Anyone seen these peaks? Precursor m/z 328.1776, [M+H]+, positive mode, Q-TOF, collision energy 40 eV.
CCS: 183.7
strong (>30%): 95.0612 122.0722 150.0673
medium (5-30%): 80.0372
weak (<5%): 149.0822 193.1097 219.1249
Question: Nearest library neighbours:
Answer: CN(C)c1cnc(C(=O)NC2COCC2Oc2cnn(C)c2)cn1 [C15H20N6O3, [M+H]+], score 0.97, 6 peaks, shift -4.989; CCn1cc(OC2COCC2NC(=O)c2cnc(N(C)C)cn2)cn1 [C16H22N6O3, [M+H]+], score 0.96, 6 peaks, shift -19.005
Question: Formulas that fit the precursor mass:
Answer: C17H21N5O2 (+2.4 ppm), C13H29NO6S (-3.8 ppm), C12H27FN3O4P (-6.1 ppm), C12H21F4N5O (+6.4 ppm), C15H20F3N5 (+9.9 ppm); 31 CHNOPSFCl formulas within 10 ppm
Question: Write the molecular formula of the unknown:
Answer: C17H21N5O2
Question: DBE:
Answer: 10
Question: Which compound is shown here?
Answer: 2-{4-[5-(dimethylamino)pyrazine-2-carbonyl]piperazin-1-yl}phenol
Question: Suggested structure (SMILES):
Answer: CN(C)c1cnc(C(=O)N2CCN(c3ccccc3O)CC2)cn1
